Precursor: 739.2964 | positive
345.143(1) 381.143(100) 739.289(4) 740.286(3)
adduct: [2M+Na]+
neutral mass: 358.1529
formula: C19H22N2O5
fragments: 381.143 C19H22N2NaO5+
rdbe: 10
smiles: c1(C(=O)NC2(C(=O)O)CCCCC2)ccc(CN2C(=O)CCC2=O)cc1
instrument: Bruker timsTOF Pro 2
collision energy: 20 eV
ccs: 257.4
